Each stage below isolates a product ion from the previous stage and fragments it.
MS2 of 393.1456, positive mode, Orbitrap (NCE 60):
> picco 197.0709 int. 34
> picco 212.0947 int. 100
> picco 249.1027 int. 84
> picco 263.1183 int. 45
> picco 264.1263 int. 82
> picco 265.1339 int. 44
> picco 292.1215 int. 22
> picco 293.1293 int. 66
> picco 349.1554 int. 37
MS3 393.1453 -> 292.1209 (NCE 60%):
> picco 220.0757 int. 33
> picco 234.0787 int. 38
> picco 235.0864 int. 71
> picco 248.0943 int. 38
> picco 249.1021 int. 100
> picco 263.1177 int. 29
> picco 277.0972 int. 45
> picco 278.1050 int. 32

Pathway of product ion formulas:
C22H21N2O5+ -(C4H5O3)-> C18H16N2O2+
{"adduct": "[M+H]+", "formula": "C22H20N2O5", "smiles": "O=c1c2c(cc3n1Cc1c-3nc3ccc(O)cc3c1CC)C(O)(CC)C(=O)OC2", "name": "7-Ethyl-10-hydroxycamptothecin"}
